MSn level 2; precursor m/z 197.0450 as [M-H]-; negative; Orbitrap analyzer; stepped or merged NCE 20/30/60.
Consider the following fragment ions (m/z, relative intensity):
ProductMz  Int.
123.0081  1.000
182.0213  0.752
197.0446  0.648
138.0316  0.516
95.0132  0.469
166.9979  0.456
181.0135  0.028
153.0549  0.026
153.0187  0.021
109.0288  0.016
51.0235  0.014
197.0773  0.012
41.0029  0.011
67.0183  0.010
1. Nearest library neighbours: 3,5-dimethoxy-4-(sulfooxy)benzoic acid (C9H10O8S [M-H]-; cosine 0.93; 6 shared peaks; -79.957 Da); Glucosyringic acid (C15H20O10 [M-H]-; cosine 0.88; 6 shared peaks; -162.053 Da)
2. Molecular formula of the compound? C9H10O5
3. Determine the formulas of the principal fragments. 182.0213 C8H6O5-, 166.9979 C7H3O5-, 138.0316 C7H6O3-, 123.0081 C6H3O3-
4. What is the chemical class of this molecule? Benzene and substituted derivatives
5. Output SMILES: O=C(O)c1ccc(OC)c(OC)c1O
6. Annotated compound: 2-Hydroxy-3,4-dimethoxybenzoic acid
